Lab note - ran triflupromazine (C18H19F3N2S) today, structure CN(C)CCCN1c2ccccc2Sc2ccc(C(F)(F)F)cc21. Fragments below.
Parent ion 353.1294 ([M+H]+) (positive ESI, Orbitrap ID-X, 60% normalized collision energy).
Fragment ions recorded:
strong (>30%): 58.0650 [C3H8N+] 86.0963 [C5H12N+]
medium (5-30%): 248.0693 [C14H9F3N+]
weak (<5%): 280.0416 [C14H9F3NS+]
